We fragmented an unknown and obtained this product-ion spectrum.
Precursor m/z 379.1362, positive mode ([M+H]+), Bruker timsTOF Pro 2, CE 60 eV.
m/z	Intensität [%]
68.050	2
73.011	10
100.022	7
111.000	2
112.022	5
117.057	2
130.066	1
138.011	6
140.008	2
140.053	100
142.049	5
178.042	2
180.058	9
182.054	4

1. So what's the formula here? C18H23ClN4OS
2. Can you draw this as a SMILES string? Cc1csc(C(C)(C)NC(=O)NC2CCN(c3ccc(Cl)cc3)C2)n1
